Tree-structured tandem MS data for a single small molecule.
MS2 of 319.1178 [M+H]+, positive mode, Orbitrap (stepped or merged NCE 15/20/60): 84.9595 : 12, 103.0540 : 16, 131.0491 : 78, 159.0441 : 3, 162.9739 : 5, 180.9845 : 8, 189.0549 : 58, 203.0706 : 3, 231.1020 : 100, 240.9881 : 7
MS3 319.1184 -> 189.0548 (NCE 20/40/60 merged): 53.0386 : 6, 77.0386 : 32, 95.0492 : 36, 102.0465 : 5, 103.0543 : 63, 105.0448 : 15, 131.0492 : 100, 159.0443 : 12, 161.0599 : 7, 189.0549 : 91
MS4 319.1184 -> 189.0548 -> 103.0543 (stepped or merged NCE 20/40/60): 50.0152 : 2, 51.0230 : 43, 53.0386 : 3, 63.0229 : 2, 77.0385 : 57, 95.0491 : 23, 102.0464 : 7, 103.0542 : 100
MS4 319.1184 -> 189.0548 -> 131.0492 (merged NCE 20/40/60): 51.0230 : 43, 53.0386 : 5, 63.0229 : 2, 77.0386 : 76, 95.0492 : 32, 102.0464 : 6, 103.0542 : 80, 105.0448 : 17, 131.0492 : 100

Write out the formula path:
C17H19O6+ -(C6H10O3)-> C11H9O3+ -(C3H2O3)-> C8H7+
C17H19O6+ -(C6H10O3)-> C11H9O3+ -(C2H2O2)-> C9H7O+
What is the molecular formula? C17H18O6
Class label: Phenylpropanoids and polyketides / Coumarins and derivatives
SMILES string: COc1ccc2ccc(=O)oc2c1C(OC(C)=O)C(=O)C(C)C
Common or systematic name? Hainanmurpanin
Q: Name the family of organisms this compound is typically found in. Rutaceae
